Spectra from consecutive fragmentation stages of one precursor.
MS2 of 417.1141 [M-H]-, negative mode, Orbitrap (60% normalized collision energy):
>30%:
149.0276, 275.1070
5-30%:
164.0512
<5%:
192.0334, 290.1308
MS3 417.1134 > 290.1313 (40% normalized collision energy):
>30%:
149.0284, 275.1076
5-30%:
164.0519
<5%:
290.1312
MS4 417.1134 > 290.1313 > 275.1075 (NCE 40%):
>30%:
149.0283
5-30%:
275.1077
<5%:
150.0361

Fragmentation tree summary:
C20H19ClFN4O3- -(C5H2ClNO)-> C15H17FN3O2- -(CH3)-> C14H14FN3O2-
Question: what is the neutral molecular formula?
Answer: C20H20ClFN4O3
Question: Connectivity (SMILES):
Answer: C(=O)(c1cc(Cl)c[nH]1)N1CCC(NC(=O)c2cc3c(OC)ccc(F)c3[nH]2)CC1
